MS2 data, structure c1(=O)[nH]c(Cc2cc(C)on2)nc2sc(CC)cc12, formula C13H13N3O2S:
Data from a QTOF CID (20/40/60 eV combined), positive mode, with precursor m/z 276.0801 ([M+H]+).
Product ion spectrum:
96.0451 103
110.0067 69
150.0368 87
151.0090 81
154.0335 74
166.0329 460
193.0437 265
218.0387 95
233.0632 133
234.0690 153
276.0806 999
CCS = 159.4
